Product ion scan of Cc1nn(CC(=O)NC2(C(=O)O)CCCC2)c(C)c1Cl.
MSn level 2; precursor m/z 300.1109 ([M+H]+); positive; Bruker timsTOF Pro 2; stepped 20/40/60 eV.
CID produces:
84.081 = 3%
96.081 = 7%
102.011 = 3%
116.027 = 3%
143.038 = 71%
254.107 = 100%
282.101 = 2%
300.111 = 14%
